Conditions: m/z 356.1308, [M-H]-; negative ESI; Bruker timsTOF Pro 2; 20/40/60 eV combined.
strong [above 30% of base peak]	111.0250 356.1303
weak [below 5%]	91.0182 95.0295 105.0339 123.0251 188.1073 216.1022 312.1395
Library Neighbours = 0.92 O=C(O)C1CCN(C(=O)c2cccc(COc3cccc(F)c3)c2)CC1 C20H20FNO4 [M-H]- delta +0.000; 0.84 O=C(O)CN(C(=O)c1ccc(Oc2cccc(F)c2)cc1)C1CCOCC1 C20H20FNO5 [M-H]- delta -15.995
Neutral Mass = 357.1376
Formula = C20H20FNO4
Precursor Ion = C20H19FNO4-
Smiles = c1ccc(F)cc1OCc1cccc(C(=O)N2CCCCC2C(=O)O)c1
